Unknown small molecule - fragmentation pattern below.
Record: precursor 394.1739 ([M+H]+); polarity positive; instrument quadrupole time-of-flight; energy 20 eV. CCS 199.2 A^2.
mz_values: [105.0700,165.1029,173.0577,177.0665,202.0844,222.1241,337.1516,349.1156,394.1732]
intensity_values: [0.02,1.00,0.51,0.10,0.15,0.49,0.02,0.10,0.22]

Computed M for [M+H]+: 394.1739 - 1.0073 = 393.1666
Accurate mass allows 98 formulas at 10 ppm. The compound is C20H22F3N3O2 (+0.5 ppm, 10 rings plus double bonds).
Identify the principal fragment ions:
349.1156 C18H16F3N2O2+, loss of dimethylamine or ethylamine (C2H7N)
222.1241 C11H16N3O2+, loss of C9H7F3
202.0844 C10H11F3N+, loss of C10H12N2O2
177.0665 C9H9N2O2+, loss of C11H14F3N
173.0577 C9H8F3+, loss of C11H15N3O2
Confirmed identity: N-ethyl-3-(2-{[2,2,2-trifluoro-1-(4-methylphenyl)ethyl]amino}acetamido)benzamide, C20H22F3N3O2, CCNC(=O)c1cccc(NC(=O)CNC(c2ccc(C)cc2)C(F)(F)F)c1
Closely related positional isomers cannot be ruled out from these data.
